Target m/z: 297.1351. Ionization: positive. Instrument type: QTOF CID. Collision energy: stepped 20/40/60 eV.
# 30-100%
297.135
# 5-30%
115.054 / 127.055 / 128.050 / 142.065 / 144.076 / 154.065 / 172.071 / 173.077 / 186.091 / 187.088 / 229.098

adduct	[M+H]+
candidate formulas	C16H16N4O2 (+1.7 ppm), C11H17ClN8 (+4.6 ppm), C9H13FN10O (+6.9 ppm); 29 CHNOPSFCl formulas within 10 ppm
formula	C16H16N4O2
precursor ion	C16H17N4O2+
fragments	229.098 C13H13N2O2+; 187.088 C11H11N2O+; 154.065 C11H8N+; 142.065 C10H8N+; 128.050 C9H6N+
name	N-[(2-methoxyquinolin-4-yl)methyl]-2-(1H-pyrazol-1-yl)acetamide
smiles	COc1cc(CNC(=O)Cn2cccn2)c2ccccc2n1
